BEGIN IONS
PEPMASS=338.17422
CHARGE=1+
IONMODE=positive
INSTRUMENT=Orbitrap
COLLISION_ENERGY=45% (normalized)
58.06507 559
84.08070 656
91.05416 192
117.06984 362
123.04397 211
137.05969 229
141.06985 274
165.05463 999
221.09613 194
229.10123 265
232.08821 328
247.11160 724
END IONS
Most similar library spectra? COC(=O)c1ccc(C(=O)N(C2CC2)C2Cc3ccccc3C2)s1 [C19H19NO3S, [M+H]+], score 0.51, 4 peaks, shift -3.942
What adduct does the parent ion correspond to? [M+H]+
Which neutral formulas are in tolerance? C15H24N5O2P (+0.5 ppm), C13H27N3O5S (-0.6 ppm), C21H23NO3 (-2.5 ppm), C14H28NO6P (+4.5 ppm); 21 CHNOPSFCl formulas within 5 ppm
What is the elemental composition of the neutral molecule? C21H23NO3
Name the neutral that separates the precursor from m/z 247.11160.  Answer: C3H9NO2
Compound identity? Olopatadine
Structure, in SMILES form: CN(C)CCC=C1c2ccccc2COc2ccc(CC(=O)O)cc21
